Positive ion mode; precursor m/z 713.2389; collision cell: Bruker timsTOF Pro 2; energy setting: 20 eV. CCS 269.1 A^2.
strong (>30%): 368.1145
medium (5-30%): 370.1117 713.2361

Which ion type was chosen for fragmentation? [2M+Na]+. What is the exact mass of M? 345.1244. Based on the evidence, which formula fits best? C18H20ClN3O2. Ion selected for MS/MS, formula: C36H40Cl2N6NaO4+.
